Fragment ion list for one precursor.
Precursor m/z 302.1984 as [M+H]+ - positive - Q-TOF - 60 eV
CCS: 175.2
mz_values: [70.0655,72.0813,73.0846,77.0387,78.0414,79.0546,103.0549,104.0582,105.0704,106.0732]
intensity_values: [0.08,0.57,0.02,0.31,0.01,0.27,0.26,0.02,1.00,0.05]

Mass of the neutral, [M+H]+ basis: 302.1984 - 1.0073 = 301.1911 Da
Of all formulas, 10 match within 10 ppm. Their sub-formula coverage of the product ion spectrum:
C13H24FN5O2 -0.9 ppm, 99%
C14H28N3O2P -2.6 ppm, 89%
C16H23N5O +2.9 ppm, 99%
C13H27N5OS -8.3 ppm, 89%
Tie-break: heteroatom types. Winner C16H23N5O (+2.9 ppm, RDBE 8); runner-up C13H24FN5O2 needs more element kinds.
Identify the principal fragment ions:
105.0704 C8H9+, loss of C8H15N5O
103.0549 C8H7+, loss of C8H17N5O
79.0546 C6H7+, loss of C10H17N5O
77.0387 C6H5+, loss of C10H19N5O; phenyl
72.0813 C4H10N+, loss of C12H14N4O
70.0655 C4H8N+, loss of C12H16N4O
For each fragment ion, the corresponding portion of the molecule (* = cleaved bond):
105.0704 *Cc1cccc(C)c1
103.0549 *Cc1cccc(C)c1
79.0546 *c1cccc(*)c1
77.0387 *c1cccc(*)c1
The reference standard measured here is 3-{1-[2-(dimethylamino)ethyl]-1H-pyrazol-3-yl}-1-[(3-methylphenyl)methyl]urea, C16H23N5O, c1cc(NC(=O)NCc2cccc(C)c2)nn1CCN(C)C.
